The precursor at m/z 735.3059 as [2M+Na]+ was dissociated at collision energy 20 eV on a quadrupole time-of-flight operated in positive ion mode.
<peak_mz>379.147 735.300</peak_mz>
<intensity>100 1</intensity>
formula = C15H19F3N6O
